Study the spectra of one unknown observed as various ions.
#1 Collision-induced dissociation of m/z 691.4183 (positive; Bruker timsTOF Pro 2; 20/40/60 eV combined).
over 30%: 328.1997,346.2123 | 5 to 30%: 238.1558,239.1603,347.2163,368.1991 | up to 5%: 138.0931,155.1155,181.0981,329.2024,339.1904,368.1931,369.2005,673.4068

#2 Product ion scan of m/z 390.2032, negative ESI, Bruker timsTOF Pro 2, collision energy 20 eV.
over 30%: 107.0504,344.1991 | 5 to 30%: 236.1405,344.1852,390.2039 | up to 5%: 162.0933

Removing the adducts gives 345.2055 from 691.4183 as [2M+H]+; 345.2050 from 390.2032 as [M+HCOO]-.
formula	C19H27N3O3
fragments	from the [2M+H]+ precursor, 346.2123 C19H28N3O3+; 238.1558 C12H20N3O2+; 181.0981 C9H13N2O2+; 138.0931 C8H12NO+
smiles	Cc1cccc(OC(C)CNC(=O)NC(C)Cc2c(C)noc2C)c1
